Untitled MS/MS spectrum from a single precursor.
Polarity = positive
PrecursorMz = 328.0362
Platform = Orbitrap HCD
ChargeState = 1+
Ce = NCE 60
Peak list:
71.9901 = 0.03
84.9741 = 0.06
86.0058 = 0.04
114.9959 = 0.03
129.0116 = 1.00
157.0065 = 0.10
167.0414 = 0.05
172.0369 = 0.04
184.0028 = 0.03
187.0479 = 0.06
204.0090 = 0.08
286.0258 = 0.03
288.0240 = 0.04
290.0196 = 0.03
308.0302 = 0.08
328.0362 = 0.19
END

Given [M+H]+, one obtains M = 328.0362 - 1.0073 = 327.0289 Da.
Within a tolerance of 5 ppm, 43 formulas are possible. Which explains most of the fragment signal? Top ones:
C13H8F3N3O2S 0.0 ppm, 100%
C10H15ClFN3O2S2 +3.4 ppm, 89%
C10H9F4N3O3S -3.5 ppm, 89%
C9H15FN3O3PS2 +3.9 ppm, 89%
Best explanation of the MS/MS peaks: C13H8F3N3O2S (0.0 ppm, RDBE 10).
Here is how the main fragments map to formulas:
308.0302 C13H8F2N3O2S+, loss of hydrogen fluoride (FH)
290.0196 C13H6F2N3OS+, loss of FH3O
288.0240 C13H7FN3O2S+, loss of F2H2
Match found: C13H8F3N3O2S / O=c1cc(O)[nH]c2nc(Nc3cccc(C(F)(F)F)c3)sc12
